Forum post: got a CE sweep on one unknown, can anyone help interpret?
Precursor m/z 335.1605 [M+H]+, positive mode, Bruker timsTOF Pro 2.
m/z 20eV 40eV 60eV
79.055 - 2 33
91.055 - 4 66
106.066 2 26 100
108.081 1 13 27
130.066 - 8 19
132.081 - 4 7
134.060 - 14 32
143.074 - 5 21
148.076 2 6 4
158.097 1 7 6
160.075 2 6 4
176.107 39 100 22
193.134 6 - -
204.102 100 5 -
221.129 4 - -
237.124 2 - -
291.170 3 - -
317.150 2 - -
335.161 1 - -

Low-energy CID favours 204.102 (C12H14NO2+), whereas high-energy CID favours 106.066 (C7H8N+).
FRAGMENTS: 204.102 C12H14NO2+, 176.107 C11H14NO+, 143.074 C10H9N+, 134.060 C8H8NO+, 130.066 C9H8N+, 108.081 C7H10N+, 106.066 C7H8N+, 91.055 C7H7+
FORMULA: C17H22N2O5
SMILES: O1CCCC1C(=O)Nc1cccc(CNC(=O)C(C)(C)C(=O)O)c1
